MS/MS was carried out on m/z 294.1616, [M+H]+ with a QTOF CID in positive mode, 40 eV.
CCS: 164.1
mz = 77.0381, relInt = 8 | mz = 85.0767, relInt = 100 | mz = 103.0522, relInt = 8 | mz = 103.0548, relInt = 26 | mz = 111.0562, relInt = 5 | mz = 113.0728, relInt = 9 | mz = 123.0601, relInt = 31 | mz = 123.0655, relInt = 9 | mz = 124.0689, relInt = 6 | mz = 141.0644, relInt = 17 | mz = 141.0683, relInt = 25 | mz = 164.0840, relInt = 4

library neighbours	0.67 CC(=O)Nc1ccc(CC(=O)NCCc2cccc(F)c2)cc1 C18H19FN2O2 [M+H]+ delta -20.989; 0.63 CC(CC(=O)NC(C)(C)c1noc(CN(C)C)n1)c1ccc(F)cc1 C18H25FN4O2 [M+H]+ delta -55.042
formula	C15H20FN3O2
rdbe	7
groups	amide; lactam; secondary amine; benzene ring; piperazine; aryl fluoride
smiles	CC(c1ccccc1F)N(C)C(=O)CN1CCNCC1=O
name	N-[1-(2-fluorophenyl)ethyl]-N-methyl-2-(2-oxopiperazin-1-yl)acetamide
